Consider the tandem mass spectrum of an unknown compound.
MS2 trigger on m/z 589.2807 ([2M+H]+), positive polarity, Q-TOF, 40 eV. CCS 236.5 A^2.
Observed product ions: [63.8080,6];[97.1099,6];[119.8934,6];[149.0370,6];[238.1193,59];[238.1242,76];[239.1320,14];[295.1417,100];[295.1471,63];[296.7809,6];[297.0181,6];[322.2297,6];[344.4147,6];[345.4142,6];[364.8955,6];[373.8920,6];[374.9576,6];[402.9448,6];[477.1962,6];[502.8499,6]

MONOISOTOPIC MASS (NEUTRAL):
294.1368
State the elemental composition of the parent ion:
C36H37N4O4+
Fragment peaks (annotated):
238.1242 C16H16NO+; 149.0370 C12H5+
Interpret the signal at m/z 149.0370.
C12H5+
Formula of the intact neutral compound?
C18H18N2O2
Double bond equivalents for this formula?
11
Detected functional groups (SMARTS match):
lactam; aniline nitrogen; benzene ring
Proposed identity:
3-{[3-(2,3-dihydro-1-benzofuran-5-yl)phenyl]amino}pyrrolidin-2-one
Any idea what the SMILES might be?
O=C1NCCC1Nc1cccc(-c2ccc3c(c2)CCO3)c1
